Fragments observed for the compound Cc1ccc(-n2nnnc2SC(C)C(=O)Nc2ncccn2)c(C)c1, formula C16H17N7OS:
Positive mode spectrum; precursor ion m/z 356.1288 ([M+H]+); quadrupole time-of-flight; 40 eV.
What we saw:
79.0292:9 = C4H3N2+
95.0479:2
96.0560:100 = C4H6N3+
106.0407:3 = C5H4N3+
108.0561:7 = C5H6N3+
113.0173:6
120.0561:12 = C6H6N3+
122.0353:45 = C5H4N3O+
127.0330:2
136.0509:25 = C6H6N3O+
145.0764:3
147.0946:7
148.0513:3 = C7H6N3O+
149.0587:3
150.0664:10 = C7H8N3O+
154.0439:26 = C6H8N3S+
177.0482:3
182.0387:79 = C7H8N3OS+
184.0356:5
205.0800:8
CCS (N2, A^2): 186.6
